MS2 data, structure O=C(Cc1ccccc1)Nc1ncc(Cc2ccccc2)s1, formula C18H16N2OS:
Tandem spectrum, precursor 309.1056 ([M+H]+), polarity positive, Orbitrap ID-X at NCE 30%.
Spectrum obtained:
m/z 191.064[100%] C10H11N2S+|309.106[8%] C18H17N2OS+|91.054[7%] C7H7+|137.042[7%]
